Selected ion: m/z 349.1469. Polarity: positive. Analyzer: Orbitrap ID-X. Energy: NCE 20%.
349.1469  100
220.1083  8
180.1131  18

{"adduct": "[M+H]+", "neutral_mass": "348.1398", "formula": "C17H18F2N4O2", "fragments": "220.1083 C11H14N3O2+; 180.1131 C9H14N3O+", "smiles": "Cc1cc(OCC(=O)Nc2ccc(F)cc2F)nc(N2CCCC2)n1"}
